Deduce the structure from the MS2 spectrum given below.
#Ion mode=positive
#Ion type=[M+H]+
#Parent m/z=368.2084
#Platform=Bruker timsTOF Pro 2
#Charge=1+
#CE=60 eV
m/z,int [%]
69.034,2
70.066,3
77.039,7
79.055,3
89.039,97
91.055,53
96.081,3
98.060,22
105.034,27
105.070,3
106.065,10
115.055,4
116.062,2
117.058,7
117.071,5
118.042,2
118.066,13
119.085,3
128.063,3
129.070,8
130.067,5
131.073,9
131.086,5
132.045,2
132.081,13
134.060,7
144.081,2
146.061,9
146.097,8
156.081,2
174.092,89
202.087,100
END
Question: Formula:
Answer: C20H25N5O2
Question: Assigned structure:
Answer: O=C1CCCN1Cc1ccc(C(=O)N2CCC(Cn3cncn3)CC2)cc1
